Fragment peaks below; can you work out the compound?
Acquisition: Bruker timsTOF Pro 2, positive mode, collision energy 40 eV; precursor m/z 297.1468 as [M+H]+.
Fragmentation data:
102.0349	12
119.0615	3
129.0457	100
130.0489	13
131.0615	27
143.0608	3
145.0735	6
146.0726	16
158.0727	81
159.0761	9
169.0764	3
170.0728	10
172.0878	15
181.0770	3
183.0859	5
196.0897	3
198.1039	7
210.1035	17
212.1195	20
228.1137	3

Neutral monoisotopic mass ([M+H]+): 297.1468 - 1.0073 = 296.1395 Da
At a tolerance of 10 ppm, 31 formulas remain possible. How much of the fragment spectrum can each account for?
C12H17FN6O2 -0.6 ppm, 91%
C7H18ClFN10 +2.3 ppm, 80%
C13H21N4O2P -2.3 ppm, 78%
C15H16N6O +3.3 ppm, 91%
C12H20N6OS -8.1 ppm, 74%
Rather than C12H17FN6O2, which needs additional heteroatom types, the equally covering C15H16N6O is selected (+3.3 ppm, RDBE 11).
The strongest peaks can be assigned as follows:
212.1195 C13H14N3+, loss of C2H3N3O
210.1035 C13H12N3+, loss of C2H5N3O
172.0878 C10H10N3+, loss of C5H7N3O
158.0727 C9H8N3+, loss of C6H9N3O
146.0726 C8H8N3+, loss of C7H9N3O
131.0615 C8H7N2+, loss of C7H10N4O
129.0457 C8H5N2+, loss of C7H12N4O
Give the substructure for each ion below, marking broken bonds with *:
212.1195 *CC1(*)CCN(c2cnc3ccccc3n2)C1
210.1035 *CC1(*)CCN(c2cnc3ccccc3n2)C1
146.0726 *N(*)c1cnc2ccccc2n1
131.0615 *c1cnc2ccccc2n1
Everything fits OC1(Cn2ccnn2)CCN(c2cnc3ccccc3n2)C1, a C15H16N6O molecule.
